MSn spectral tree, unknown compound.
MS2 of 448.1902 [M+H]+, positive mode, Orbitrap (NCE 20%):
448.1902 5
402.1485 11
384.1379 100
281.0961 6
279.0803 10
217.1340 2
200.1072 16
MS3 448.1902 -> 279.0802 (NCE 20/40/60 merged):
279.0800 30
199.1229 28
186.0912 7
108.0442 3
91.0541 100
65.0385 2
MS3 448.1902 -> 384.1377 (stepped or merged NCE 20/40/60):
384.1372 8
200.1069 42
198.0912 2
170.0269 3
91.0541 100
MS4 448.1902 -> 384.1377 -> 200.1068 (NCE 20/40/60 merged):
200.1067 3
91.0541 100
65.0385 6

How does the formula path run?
C22H30N3O5S+ -(C2H8O2)-> C20H22N3O3S+ -(C7H8N2O2S)-> C13H14NO+
1. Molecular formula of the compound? C22H29N3O5S
2. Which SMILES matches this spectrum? CCOC(=O)c1c(C)[nH]c(C)c1S(=O)(=O)N1CCC(C(=O)NCc2ccccc2)CC1
3. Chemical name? ETHYL 4-{[4-(BENZYLCARBAMOYL)PIPERIDIN-1-YL]SULFONYL}-2,5-DIMETHYL-1H-PYRROLE-3-CARBOXYLATE
